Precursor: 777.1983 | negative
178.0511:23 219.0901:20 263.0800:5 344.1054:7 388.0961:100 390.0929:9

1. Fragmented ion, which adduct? [2M-H]-
2. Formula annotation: C20H20ClNO5
3. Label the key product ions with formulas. 388.0961 C20H19ClNO5-; 344.1054 C19H19ClNO3-; 178.0511 C9H8NO3-
4. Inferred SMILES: COc1cc(C(=O)N2CCC(C(=O)O)C2)ccc1OCc1ccc(Cl)cc1
5. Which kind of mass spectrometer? Bruker timsTOF Pro 2
6. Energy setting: 20/40/60 eV combined
7. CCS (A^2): 269.2
